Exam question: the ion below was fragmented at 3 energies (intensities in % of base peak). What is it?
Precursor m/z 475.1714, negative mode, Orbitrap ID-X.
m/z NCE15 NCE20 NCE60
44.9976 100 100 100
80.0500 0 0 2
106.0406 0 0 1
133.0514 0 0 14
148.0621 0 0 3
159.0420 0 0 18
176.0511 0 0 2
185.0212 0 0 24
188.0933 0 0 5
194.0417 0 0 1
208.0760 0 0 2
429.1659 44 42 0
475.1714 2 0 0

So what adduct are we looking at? [M+HCOO]-
Peak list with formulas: 429.1659 C21H20F3N6O-, 133.0514 C6H5N4-
Formula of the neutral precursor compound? C21H21F3N6O
Predicted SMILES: c1cc2nnc(C)n2nc1N1CC2CN(C(=O)Cc3cccc(C(F)(F)F)c3)CC2C1
